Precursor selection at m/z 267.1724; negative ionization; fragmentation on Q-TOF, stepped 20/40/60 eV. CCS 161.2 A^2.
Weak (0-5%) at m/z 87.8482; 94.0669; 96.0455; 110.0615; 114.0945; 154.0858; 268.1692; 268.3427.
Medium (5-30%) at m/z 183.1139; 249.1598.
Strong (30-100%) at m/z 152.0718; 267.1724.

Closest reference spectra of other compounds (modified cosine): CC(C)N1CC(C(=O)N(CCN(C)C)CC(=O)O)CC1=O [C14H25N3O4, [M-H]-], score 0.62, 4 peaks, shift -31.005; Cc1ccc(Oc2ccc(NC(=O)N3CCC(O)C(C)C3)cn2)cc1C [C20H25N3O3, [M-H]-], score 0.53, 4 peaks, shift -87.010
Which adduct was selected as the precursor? [M-H]-
What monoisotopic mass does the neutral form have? 268.1787
Possible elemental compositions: C14H24N2O3 (+3.7 ppm), C12H26F2N2S (+4.5 ppm), C14H24F4 (-6.5 ppm); 10 CHNOPSFCl formulas within 10 ppm
What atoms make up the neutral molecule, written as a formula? C14H24N2O3
Structure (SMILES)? CC1CCN(C(=O)CCC2(C)CCC(=O)N2)CC1O
